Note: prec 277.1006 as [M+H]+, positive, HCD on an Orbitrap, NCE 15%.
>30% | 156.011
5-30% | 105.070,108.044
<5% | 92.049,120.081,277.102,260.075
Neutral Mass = 276.0932
Fragments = 156.011 C6H6NO2S+, 120.081 C8H10N+, 105.070 C8H9+, 92.049 C6H6N+
Formula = C14H16N2O2S
Rdbe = 8
Class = Benzenesulfonamides
Groups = aniline nitrogen, sulfonamide, benzene ring
Smiles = Nc1ccc(S(=O)(=O)NCCc2ccccc2)cc1
